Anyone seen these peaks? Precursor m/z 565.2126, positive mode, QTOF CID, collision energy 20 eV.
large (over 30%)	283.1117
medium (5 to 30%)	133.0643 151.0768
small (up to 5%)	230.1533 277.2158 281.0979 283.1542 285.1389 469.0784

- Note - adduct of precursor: [2M+H]+
- Which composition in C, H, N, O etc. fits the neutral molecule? C13H18N2O3S
- Assign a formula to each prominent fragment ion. 151.0768 C9H11O2+, 133.0643 C9H9O+
- Connectivity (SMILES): O=C(NCc1ccccc1OCCO)C1CSCN1
